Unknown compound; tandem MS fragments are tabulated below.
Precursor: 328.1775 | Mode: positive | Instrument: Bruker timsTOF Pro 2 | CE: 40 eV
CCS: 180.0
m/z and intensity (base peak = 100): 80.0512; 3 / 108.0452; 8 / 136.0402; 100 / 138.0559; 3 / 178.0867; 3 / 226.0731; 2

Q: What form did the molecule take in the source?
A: [M+H]+
Q: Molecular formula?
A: C17H21N5O2
Q: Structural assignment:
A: CCCOc1nc(C)ccc1C(=O)Nc1nn(C(C)C)cc1C#N
